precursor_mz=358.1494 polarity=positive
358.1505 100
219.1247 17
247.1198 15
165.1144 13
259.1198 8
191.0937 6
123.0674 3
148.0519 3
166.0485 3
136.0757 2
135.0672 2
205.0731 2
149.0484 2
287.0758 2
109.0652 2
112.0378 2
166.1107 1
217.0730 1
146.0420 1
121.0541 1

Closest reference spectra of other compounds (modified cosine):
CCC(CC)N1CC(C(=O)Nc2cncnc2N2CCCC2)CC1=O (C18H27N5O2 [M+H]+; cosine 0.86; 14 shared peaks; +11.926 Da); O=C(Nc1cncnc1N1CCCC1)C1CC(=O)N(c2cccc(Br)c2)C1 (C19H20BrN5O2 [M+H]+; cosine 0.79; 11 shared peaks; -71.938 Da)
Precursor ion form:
[M+H]+
What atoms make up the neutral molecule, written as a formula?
C15H18F3N5O2
Which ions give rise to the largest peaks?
259.1198 C13H15N4O2+; 247.1198 C12H15N4O2+
Sum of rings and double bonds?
8
Structure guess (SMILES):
C1C(=O)N(CC(F)(F)F)CC1C(=O)Nc1cncnc1N1CCCC1
Compound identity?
5-oxo-N-[4-(pyrrolidin-1-yl)pyrimidin-5-yl]-1-(2,2,2-trifluoroethyl)pyrrolidine-3-carboxamide
MS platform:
Bruker timsTOF Pro 2
Energy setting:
20/40/60 eV combined
Collision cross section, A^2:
174.5
